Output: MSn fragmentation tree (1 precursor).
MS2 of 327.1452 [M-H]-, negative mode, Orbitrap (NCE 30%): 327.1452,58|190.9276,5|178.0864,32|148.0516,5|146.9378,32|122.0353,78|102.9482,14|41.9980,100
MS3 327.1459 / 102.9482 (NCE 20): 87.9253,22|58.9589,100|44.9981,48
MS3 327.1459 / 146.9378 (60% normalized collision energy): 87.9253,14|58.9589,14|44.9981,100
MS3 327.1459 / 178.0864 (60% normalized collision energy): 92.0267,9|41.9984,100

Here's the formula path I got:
C17H19N4O3-, minus C7H7N3O gives C10H12NO2-
1. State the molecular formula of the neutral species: C17H20N4O3
2. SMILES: CC(C)Oc1ccc(C(=O)NCCNC(=O)c2cnccn2)cc1
